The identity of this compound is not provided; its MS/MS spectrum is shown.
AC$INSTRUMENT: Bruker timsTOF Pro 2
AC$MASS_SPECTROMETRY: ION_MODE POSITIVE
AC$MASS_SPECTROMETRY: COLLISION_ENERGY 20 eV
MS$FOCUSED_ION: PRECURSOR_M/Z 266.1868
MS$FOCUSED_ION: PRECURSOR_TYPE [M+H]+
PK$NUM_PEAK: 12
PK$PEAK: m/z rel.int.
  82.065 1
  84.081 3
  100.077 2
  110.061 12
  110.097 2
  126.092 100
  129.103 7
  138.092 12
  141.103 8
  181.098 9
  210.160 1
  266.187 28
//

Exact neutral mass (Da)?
265.1790
What's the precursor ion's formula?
C14H24N3O2+
Can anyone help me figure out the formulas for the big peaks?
181.098 C9H13N2O2+; 141.103 C7H13N2O+; 138.092 C8H12NO+; 126.092 C7H12NO+; 110.061 C6H8NO+
Which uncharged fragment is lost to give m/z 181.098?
C5H11N
Suggest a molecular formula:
C14H23N3O2
Anyone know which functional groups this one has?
urea
Proposed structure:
CCc1noc(CC)c1CNC(=O)NC1CC(C)C1
